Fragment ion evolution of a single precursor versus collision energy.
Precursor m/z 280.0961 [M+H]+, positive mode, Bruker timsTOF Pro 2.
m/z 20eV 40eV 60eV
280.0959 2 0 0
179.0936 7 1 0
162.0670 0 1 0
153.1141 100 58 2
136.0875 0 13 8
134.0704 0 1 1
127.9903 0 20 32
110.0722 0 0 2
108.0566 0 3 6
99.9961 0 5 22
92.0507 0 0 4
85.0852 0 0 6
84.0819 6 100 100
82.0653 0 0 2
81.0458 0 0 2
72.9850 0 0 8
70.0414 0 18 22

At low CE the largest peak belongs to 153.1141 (C7H13N4+); by high CE, 84.0819 (C5H10N+) is largest.
1. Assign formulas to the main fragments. 153.1141 C7H13N4+, 136.0875 C7H10N3+, 127.9903 C5H3ClNO+, 99.9961 C4H3ClN+, 84.0819 C5H10N+, 70.0414 C2H4N3+
2. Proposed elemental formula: C12H14ClN5O
3. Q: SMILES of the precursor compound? Clc1c[nH]c(C(=O)N2CCCCC2c2nc[nH]n2)c1
4. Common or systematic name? 1-(4-chloro-1H-pyrrole-2-carbonyl)-2-(1H-1,2,4-triazol-3-yl)piperidine
